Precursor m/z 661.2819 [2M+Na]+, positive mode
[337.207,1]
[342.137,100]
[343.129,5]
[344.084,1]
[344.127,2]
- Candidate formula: C15H21N5OS
- Which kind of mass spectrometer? Bruker timsTOF Pro 2
- Energy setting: 20 eV
- CCS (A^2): 252.1
